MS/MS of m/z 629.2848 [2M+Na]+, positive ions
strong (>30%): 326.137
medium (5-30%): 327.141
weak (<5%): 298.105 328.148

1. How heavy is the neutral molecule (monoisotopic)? 303.1471
2. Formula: C17H21NO4
3. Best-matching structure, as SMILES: CCOC(=O)C1(NC(=O)c2ccc3c(c2)CCO3)CCCC1
4. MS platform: Bruker timsTOF Pro 2
5. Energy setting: 60 eV
6. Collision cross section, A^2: 258.5
